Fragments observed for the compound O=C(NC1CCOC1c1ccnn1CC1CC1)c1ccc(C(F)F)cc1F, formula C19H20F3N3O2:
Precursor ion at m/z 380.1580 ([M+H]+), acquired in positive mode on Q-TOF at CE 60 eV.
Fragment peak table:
M/Z       I (%)     assignment
81.046    6
92.050    3         C6H6N+
95.026    7
107.061   2         C6H7N2+
109.077   6
119.061   5
123.025   5
125.020   3
145.027   44        C7H4F3+
173.022   100       C8H4F3O+
